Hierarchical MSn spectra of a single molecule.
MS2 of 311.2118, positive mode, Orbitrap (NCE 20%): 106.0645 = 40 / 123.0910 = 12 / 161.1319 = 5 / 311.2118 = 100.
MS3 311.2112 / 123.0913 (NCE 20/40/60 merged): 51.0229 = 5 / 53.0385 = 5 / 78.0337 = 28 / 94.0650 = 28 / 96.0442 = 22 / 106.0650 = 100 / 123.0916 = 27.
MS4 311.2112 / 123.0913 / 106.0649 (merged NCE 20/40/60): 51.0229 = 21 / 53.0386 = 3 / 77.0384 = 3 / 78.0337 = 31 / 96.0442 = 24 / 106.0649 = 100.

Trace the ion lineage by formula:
C20H27N2O+, minus C13H16O gives C7H11N2+, minus H3N gives C7H8N+
Adduct	[M+H]+
Formula	C20H26N2O
Smiles	CC(C)Cc1ccc(C(C)C(=O)NCCc2ccccn2)cc1
